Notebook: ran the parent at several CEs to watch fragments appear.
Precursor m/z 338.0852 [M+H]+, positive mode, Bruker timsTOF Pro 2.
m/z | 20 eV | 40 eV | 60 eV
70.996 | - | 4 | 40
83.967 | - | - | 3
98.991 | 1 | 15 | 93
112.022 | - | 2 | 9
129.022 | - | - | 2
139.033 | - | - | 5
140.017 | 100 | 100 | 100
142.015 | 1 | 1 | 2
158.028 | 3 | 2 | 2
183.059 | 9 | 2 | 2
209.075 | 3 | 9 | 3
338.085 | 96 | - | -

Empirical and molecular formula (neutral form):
C14H16ClN5OS
In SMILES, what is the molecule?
C1CN(C(=O)c2nc(C)sc2C)CCN1c1ncncc1Cl
